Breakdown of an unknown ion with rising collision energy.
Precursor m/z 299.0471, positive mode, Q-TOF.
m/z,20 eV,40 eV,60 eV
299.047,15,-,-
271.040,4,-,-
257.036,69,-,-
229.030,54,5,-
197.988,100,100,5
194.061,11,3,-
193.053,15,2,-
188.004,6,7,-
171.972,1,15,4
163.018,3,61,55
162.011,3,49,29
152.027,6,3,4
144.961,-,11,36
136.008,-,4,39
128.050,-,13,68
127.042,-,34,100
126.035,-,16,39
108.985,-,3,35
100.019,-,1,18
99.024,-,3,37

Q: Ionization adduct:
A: [M+H]+
Q: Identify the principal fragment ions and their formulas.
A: 257.036 C10H11Cl2N4+; 144.961 C6H3Cl2+; 108.985 C6H2Cl+
Q: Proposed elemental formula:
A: C12H12Cl2N4O
Q: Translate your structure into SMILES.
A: C(C)(=O)N(C)Cc1cn(-c2cccc(Cl)c2Cl)nn1
